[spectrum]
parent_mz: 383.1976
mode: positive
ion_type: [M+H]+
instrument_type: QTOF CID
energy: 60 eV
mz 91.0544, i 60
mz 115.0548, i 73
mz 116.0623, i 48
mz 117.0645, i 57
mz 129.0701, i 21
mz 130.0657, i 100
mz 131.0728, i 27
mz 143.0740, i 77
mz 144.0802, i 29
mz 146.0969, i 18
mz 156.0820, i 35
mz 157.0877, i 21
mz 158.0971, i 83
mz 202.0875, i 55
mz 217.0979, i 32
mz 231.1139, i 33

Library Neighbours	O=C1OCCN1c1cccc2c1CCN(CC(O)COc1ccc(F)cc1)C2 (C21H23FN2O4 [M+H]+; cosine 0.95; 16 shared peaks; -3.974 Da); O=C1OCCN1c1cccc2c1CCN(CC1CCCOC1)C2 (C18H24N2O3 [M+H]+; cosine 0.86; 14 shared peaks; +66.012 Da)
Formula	C22H26N2O4
Fragments	158.0971 C11H12N+; 143.0740 C10H9N+; 130.0657 C9H8N+; 115.0548 C9H7+; 91.0544 C7H7+
Groups	alcohol; tertiary amine; carbamate; benzene ring
Smiles	Cc1ccccc1OCC(O)CN1CCc2c(cccc2N2CCOC2=O)C1
